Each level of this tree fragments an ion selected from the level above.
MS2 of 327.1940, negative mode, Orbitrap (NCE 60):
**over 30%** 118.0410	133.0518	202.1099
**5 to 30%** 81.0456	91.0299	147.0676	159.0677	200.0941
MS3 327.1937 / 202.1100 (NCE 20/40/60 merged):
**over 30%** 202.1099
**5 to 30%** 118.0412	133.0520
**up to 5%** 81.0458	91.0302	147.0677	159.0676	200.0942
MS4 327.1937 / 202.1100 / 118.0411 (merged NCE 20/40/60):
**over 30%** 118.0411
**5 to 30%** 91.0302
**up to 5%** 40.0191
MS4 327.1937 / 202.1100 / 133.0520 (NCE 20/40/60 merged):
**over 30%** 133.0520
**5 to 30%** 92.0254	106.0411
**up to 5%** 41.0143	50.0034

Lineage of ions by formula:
C17H23N6O-, minus C7H11NO gives C10H12N5-, minus C4H8N2 gives C6H4N3-
C17H23N6O-, minus C7H11NO gives C10H12N5-, minus C4H7N gives C6H5N4-
{"adduct": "[M-H]-", "formula": "C17H24N6O", "smiles": "N1(C(=O)NC2CCCC2C)CCC(Nc2ccc3nccn3n2)C1"}
